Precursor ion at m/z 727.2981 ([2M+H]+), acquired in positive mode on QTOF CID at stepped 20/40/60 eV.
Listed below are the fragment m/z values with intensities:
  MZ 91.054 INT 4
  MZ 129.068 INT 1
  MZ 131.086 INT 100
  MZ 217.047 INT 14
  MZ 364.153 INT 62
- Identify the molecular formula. C20H20F3NO2
- What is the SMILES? O=C(NC(c1ccccc1)C1CC1)c1ccc(COCC(F)(F)F)cc1
